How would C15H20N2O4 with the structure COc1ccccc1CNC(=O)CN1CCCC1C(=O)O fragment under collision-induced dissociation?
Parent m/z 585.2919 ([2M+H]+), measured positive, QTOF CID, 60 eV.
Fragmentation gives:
m/e;Abund;annotation
82.0664;41;C5H8N+
92.0602;22;C7H8+
121.0666;100;C8H9O+
128.0706;41;C6H10NO2+
217.0760;6;
Ion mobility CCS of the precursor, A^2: 280.6
